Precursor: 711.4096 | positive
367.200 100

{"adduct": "[2M+Na]+", "formula": "C20H28N2O3", "precursor_ion": "C40H56N4NaO6+", "instrument": "Bruker timsTOF Pro 2", "collision_energy": "stepped 20/40/60 eV", "ccs": "251.7"}
